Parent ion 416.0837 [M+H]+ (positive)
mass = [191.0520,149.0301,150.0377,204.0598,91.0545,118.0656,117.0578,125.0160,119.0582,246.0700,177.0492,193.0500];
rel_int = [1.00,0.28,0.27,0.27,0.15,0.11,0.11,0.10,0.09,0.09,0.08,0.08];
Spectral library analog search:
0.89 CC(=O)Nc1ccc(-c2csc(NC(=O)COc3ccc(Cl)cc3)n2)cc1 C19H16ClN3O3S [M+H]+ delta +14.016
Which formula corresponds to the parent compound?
C20H18ClN3O3S
Deduce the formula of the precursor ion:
C20H19ClN3O3S+
Give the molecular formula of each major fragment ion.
204.0598 C10H10N3S+; 118.0656 C8H8N+; 91.0545 C7H7+
Structure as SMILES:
CC(=O)Nc1ccc(-c2csc(NC(=O)COc3cc(C)ccc3Cl)n2)cc1
Name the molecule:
2-(2-chloro-5-methylphenoxy)-N-[4-(4-acetamidophenyl)-1,3-thiazol-2-yl]acetamide
Which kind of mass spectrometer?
Bruker timsTOF Pro 2
Collision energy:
60 eV
Collision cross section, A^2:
205.2
